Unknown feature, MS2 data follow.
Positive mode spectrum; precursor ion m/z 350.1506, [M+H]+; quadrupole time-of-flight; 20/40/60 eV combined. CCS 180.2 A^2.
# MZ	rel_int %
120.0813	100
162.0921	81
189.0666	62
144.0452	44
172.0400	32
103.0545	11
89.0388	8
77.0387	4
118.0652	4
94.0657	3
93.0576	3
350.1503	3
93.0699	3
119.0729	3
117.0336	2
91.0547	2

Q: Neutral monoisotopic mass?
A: 349.1426
Q: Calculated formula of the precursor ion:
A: C20H20N3O3+
Q: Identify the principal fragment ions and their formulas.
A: 189.0666 C10H9N2O2+, 162.0921 C10H12NO+, 120.0813 C8H10N+
Q: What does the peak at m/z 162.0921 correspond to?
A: C10H12NO+
Q: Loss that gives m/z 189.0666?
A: C10H11NO
Q: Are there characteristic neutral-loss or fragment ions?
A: 77.0387 = phenyl
Q: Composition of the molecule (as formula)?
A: C20H19N3O3
Q: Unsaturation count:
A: 13
Q: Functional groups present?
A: amide, benzene ring, pyridine
Q: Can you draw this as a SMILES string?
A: CC(=O)Nc1cccc(C(C)NC(=O)c2cc3ccccc3c(=O)[nH]2)c1
